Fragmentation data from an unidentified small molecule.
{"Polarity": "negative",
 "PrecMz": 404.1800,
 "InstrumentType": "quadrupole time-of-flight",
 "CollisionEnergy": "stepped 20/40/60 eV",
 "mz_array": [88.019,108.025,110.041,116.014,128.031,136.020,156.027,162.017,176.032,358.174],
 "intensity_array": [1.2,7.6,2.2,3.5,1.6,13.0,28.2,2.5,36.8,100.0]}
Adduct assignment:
[M+HCOO]-
exact_mass_neutral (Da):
359.1821
Which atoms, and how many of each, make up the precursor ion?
C18H25F3N3O4-
State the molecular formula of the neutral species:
C17H24F3N3O2
Identify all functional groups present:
amide; tertiary amine; pyridine; piperidine; trifluoromethyl
Suggested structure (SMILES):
c1(=O)c(C(F)(F)F)cccn1CC(=O)NCC1CCCN(C(C)C)C1
